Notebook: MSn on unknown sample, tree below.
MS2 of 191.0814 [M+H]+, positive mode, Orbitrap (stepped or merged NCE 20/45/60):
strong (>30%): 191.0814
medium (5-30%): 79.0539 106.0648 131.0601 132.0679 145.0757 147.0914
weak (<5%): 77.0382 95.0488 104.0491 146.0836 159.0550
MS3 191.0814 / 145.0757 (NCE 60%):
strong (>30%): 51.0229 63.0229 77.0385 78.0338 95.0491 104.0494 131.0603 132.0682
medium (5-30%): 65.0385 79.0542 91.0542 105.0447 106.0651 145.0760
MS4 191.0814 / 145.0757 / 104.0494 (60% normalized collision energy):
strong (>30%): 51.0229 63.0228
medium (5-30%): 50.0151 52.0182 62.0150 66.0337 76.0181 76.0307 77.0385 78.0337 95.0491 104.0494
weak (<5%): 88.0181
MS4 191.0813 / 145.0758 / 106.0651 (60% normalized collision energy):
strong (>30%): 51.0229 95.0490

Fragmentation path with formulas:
C10H11N2O2+, minus CH2O2 gives C9H9N2+, minus C2H3N gives C7H6N+
C10H11N2O2+, minus CH2O2 gives C9H9N2+, minus C2HN gives C7H8N+
Q: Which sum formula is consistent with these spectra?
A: C10H10N2O2
Q: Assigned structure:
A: Cc1nc2cc(C(=O)O)ccc2n1C
